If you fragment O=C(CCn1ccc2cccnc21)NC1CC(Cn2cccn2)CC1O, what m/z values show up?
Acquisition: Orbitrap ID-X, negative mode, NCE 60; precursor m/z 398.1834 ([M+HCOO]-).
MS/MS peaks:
mz_array: [44.9977,67.0296,117.0453]
intensity_array: [715,55,999]
ion: [null,"C3H3N2-","C7H5N2-"]
